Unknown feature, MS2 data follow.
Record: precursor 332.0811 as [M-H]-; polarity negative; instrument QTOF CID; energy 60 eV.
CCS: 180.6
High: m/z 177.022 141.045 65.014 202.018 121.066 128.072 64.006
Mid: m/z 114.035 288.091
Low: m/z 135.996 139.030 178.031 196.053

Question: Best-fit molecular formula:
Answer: C16H16ClN3O3
Question: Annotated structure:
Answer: O=C(O)C1CCCN(C(=O)c2cc(-c3ccccc3Cl)[nH]n2)C1
